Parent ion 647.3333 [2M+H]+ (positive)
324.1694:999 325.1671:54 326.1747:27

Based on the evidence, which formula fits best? C19H21N3O2. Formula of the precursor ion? C38H43N6O4+. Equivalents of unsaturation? 11. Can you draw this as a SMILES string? O=C1CCCN1CCC1CN(C(=O)c2cc[nH]c2)c2ccccc21. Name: 1-{2-[1-(1H-pyrrole-3-carbonyl)-2,3-dihydro-1H-indol-3-yl]ethyl}pyrrolidin-2-one. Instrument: Bruker timsTOF Pro 2. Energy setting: 20 eV. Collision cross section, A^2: 255.3.
